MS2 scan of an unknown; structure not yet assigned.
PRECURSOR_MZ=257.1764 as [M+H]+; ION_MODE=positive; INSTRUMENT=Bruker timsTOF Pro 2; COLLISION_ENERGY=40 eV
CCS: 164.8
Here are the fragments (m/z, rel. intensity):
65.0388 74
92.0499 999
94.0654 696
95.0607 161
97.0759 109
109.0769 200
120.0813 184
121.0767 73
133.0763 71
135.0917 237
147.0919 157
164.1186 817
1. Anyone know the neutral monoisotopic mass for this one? 256.1688
2. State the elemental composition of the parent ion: C15H21N4+
3. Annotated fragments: 164.1186 C9H14N3+, 147.0919 C9H11N2+, 135.0917 C8H11N2+, 120.0813 C8H10N+, 109.0769 C6H9N2+, 95.0607 C5H7N2+, 94.0654 C6H8N+, 92.0499 C6H6N+
4. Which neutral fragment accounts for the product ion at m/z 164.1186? C6H7N
5. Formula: C15H20N4
6. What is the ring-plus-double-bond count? 8
7. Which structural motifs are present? tertiary amine, pyridine, piperidine, pyrazole
8. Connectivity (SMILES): Cc1cc(C2CCCN(Cc3cccnc3)C2)n[nH]1
